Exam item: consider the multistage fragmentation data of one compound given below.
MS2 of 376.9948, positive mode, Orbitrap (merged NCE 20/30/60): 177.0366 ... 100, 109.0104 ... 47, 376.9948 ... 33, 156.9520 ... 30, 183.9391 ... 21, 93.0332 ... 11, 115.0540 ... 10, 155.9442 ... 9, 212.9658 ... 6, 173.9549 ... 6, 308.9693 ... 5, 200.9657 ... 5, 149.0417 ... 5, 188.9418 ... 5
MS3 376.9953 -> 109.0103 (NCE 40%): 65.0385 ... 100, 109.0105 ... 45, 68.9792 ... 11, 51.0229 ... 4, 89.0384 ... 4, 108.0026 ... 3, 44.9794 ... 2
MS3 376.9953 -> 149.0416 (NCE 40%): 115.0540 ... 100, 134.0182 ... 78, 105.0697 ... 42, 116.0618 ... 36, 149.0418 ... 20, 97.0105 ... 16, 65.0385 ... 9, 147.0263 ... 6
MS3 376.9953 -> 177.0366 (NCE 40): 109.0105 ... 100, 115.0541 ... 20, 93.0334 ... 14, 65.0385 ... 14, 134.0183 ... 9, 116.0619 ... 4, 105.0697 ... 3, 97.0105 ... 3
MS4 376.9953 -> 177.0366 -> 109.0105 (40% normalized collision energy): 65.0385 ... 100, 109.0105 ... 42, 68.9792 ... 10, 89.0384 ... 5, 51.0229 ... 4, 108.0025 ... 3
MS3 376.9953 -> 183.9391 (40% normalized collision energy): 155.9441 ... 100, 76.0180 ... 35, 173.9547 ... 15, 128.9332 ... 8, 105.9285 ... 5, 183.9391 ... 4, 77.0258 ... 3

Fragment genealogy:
C16H14BrN2O2S+ -(C10H9BrN2O2)-> C6H5S+
C16H14BrN2O2S+ -(C7H5BrN2O2)-> C9H9S+
C16H14BrN2O2S+ -(C6H5BrN2O)-> C10H9OS+ -(C4H4O)-> C6H5S+
C16H14BrN2O2S+ -(C10H11NOS)-> C6H3BrNO+
Determine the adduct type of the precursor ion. [M+H]+. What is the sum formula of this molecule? C16H13BrN2O2S. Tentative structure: O=C(NCC(c1ccsc1)c1ccco1)c1cncc(Br)c1.
